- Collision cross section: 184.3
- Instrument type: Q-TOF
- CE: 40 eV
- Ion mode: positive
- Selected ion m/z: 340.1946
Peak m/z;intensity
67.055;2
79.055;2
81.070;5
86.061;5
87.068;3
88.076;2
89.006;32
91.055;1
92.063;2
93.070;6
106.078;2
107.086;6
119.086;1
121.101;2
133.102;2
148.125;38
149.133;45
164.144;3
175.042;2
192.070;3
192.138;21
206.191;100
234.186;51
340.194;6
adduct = [M+H]+
formula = C18H29NO3S
smiles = CC(C)(C(=O)NCC1C2CC3CC(C2)CC1C3)S(=O)(=O)C1CC1
